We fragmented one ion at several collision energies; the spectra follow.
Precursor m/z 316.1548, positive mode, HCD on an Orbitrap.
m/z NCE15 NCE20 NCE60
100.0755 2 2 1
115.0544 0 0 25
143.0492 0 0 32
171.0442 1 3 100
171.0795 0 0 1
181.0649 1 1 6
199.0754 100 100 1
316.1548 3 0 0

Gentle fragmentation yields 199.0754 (C13H11O2+) as the main ion, while stronger fragmentation makes 171.0442 (C11H7O2+) the main ion.
adduct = [M+H]+
fragments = 199.0754 C13H11O2+, 171.0442 C11H7O2+, 143.0492 C10H7O+, 115.0544 C9H7+
formula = C18H21NO4
smiles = CCOc1ccc2ccccc2c1C(=O)N1CC(O)CC(O)C1
